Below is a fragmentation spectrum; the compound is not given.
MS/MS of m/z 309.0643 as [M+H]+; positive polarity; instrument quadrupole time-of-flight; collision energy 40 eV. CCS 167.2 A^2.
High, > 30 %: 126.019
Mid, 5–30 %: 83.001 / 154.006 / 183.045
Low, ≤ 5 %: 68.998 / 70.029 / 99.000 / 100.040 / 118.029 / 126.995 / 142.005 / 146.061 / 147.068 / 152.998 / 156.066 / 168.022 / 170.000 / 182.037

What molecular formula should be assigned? C14H13ClN2O4
In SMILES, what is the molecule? COc1cc(C(=O)N2CC(C)Oc3c(Cl)cccc32)on1
